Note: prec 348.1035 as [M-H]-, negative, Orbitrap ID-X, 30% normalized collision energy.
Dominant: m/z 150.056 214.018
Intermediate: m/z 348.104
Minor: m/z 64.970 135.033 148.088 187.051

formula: C16H19N3O4S
groups: ester; methoxy; sulfonamide; benzene ring; pyrazole
smiles: COC(=O)c1ccc(S(=O)(=O)NCc2cnn3c2CCCC3)cc1
